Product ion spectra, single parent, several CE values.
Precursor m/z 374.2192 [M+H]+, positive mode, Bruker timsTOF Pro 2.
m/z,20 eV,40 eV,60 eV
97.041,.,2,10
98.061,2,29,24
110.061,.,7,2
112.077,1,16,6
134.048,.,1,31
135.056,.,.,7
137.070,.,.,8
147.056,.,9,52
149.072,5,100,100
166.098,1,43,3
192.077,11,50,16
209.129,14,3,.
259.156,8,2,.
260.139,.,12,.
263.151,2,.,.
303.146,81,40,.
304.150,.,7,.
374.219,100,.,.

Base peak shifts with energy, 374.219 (C19H28N5O3+) first, then 149.072 (C8H9N2O+) at the top of the ramp.
Fragments	303.146 C15H19N4O3+, 260.139 C14H18N3O2+, 209.129 C11H17N2O2+, 192.077 C9H10N3O2+, 166.098 C8H12N3O+, 149.072 C8H9N2O+, 147.056 C8H7N2O+, 112.077 C6H10NO+
Formula	C19H27N5O3
Smiles	C1CCN(C(=O)C2CCN(C(=O)N3CCCC3)CC2)C1c1ccc(O)nn1
Name	6-{1-[1-(pyrrolidine-1-carbonyl)piperidine-4-carbonyl]pyrrolidin-2-yl}pyridazin-3-ol
